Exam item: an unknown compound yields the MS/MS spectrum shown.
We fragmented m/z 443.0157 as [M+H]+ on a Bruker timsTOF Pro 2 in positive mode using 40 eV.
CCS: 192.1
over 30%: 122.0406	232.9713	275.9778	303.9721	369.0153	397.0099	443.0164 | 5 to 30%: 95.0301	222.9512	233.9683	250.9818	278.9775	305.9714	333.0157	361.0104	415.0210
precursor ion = C19H13BrFN4O3+
formula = C19H12BrFN4O3
rdbe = 15
smiles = O=C(O)CCc1nc2ccc(Br)cc2c2nc(=O)c(-c3ccc(F)cc3)nn12
name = 3-[10-bromo-3-(4-fluorophenyl)-2-oxo-2H-[1,2,4]triazino[2,3-c]quinazolin-6-yl]propanoic acid
